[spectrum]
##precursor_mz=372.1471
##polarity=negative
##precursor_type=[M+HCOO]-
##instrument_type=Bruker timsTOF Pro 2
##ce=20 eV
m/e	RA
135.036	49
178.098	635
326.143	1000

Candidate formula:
C17H18FN5O
Fragment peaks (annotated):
326.143 C17H17FN5O-; 178.098 C9H12N3O-; 135.036 C7H4FN2-
SMILES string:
Cc1c(C2CN(c3ccc(F)cc3C#N)CC2C(N)=O)cnn1C
